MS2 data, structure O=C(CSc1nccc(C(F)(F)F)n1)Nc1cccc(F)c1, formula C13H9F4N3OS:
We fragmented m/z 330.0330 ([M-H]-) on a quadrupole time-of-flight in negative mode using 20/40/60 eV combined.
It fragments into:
MZ|I(rel)
68.9965|0.05
135.0369|0.07
163.0123|0.04
178.9896|0.27
256.0508|1.00
Collision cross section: 171.8
